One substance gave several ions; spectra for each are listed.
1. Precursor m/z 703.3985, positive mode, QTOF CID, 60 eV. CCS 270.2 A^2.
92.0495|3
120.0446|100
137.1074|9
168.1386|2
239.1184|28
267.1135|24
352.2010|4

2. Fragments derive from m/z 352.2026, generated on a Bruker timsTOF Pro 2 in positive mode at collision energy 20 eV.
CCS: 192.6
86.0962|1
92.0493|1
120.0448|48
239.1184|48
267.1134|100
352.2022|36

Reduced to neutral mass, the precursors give 351.1956 from 703.3985 as [2M+H]+; 351.1953 from 352.2026 as [M+H]+.
{"formula": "C21H25N3O2", "fragments": "from the [M+H]+ precursor, 267.1134 C16H15N2O2+, 239.1184 C15H15N2O+, 120.0448 C7H6NO+", "smiles": "Cc1ccc(N(CC(=O)N2CCCCC2)C(=O)c2ccc(C)nc2)cc1", "name": "6-methyl-N-(4-methylphenyl)-N-[2-oxo-2-(piperidin-1-yl)ethyl]pyridine-3-carboxamide"}
